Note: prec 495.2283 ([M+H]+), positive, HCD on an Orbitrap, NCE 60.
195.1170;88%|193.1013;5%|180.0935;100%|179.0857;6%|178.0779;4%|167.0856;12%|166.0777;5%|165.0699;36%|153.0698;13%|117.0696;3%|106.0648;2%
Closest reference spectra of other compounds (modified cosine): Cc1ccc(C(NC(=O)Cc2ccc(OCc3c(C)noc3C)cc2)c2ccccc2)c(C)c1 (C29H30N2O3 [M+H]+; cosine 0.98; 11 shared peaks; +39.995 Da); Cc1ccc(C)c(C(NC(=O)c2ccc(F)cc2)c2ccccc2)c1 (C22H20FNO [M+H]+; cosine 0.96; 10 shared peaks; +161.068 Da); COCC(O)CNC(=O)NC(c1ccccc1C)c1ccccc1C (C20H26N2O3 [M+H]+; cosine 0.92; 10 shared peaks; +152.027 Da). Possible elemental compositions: C31H30N2O4 (+0.9 ppm), C17H35F4N6O2PS (-1.2 ppm), C28H37ClF2OS (-2.3 ppm), C18H35ClN8O4S (+4.0 ppm); 140 CHNOPSFCl formulas within 5 ppm. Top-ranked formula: C31H30N2O4. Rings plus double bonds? 18. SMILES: Cc1ccc(C(NC(=O)Cc2ccc3oc(C(O)c4c(C)noc4C)cc3c2)c2ccccc2)c(C)c1.
